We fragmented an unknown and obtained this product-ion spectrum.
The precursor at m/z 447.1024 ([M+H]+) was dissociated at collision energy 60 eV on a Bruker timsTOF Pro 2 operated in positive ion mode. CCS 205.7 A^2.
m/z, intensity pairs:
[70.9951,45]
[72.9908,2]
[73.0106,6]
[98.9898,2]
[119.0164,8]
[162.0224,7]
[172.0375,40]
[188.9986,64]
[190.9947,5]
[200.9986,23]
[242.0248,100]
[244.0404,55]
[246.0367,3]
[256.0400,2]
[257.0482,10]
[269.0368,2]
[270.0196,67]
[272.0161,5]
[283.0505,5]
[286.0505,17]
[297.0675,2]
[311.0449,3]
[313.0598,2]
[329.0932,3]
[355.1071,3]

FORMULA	C19H21F3N2O3S2
GROUPS	amide; benzene ring; thiazole; trifluoromethyl
SMILES	CCCN(C(=O)c1sc(-c2ccc(C(F)(F)F)cc2)nc1C)C1CCS(=O)(=O)C1
NAME	N-(1,1-dioxo-1lambda6-thiolan-3-yl)-4-methyl-N-propyl-2-[4-(trifluoromethyl)phenyl]-1,3-thiazole-5-carboxamide
